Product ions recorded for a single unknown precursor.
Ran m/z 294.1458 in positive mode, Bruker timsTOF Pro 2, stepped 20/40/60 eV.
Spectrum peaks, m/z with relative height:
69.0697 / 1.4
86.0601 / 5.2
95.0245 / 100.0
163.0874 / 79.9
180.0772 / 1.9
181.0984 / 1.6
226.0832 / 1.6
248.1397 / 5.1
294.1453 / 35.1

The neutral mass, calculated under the [M+H]+ assumption, is 294.1458 - 1.0073 = 293.1385 Da.
Note: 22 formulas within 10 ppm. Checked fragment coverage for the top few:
C12H24NO5P -2.3 ppm, 100%
C13H24ClNO4 -2.9 ppm, 100%
C14H19N3O4 +3.3 ppm, 100%
C8H20N7O3P +6.8 ppm, 99%
Candidate C14H19N3O4 preferred (+3.3 ppm, RDBE 7); candidates such as C12H24NO5P achieve the same coverage only with more heteroatom kinds.
Explained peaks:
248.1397 C13H18N3O2+, loss of formic acid (or H2O + CO) (CH2O2)
163.0874 C9H11N2O+, loss of C5H9NO3
95.0245 C4H3N2O+, loss of C10H17NO3
86.0601 C4H8NO+, loss of C10H12N2O3
Give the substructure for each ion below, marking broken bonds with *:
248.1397 *C1CN(C(=O)c2ccn(C3CCCC3)n2)CCO1
163.0874 *C(=O)c1ccn(C2CCCC2)n1
95.0245 *C(=O)c1ccn(*)n1
86.0601 *C1CN(*)CCO1
The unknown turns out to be 4-(1-cyclopentyl-1H-pyrazole-3-carbonyl)morpholine-2-carboxylic acid; its formula is C14H19N3O4 and its SMILES is O=C(O)C1CN(C(=O)c2ccn(C3CCCC3)n2)CCO1.
Positional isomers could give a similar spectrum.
